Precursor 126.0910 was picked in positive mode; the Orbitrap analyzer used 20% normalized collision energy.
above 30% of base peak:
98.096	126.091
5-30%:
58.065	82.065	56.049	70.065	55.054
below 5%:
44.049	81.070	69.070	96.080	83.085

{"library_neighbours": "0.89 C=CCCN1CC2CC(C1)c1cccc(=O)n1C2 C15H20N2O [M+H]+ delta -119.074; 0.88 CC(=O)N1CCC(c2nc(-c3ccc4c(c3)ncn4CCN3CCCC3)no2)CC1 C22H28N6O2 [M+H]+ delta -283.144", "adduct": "[M+H-H2O]+", "candidate_formulas": "C7H13NO2 (-2.4 ppm)", "formula": "C7H13NO2", "smiles": "CC1NCCCC1C(=O)O"}
